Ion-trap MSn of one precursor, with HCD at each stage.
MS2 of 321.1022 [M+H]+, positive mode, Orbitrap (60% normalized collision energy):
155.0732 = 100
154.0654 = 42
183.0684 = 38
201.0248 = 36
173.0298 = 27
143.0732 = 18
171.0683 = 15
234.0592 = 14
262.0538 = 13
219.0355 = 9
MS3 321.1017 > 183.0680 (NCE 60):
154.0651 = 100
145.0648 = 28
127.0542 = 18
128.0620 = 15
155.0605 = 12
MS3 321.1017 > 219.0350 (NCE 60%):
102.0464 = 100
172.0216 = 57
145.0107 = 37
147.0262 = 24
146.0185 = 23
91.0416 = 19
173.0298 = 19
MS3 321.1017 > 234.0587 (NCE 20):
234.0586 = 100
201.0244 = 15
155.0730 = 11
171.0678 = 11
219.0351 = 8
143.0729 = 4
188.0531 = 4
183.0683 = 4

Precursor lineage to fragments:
C14H17N4O3S+ -(C2H8N3O2S)-> C12H9NO+
C14H17N4O3S+ -(C3H8N3O)-> C11H9NO2S+
C14H17N4O3S+ -(C2H5N3O)-> C12H12NO2S+
1. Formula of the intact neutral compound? C14H16N4O3S
2. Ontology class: Substituted pyrroles
3. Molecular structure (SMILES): Cc1cc(-n2cccc2)c(S(C)(=O)=O)cc1C(=O)N=C(N)N
4. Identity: Eniporide
